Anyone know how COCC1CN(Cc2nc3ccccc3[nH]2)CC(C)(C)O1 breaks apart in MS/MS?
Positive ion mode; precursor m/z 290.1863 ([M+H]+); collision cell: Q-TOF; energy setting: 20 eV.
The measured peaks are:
strong (>30%): 160.1337 [C8H18NO2+] 172.1338 [C9H18NO2+] 290.1867 [C16H24N3O2+]
medium (5-30%): 131.0611 [C8H7N2+] 218.1289 [C12H16N3O+]
weak (<5%): 159.1257 [C8H17NO2+]
Ion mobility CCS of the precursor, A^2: 169.5
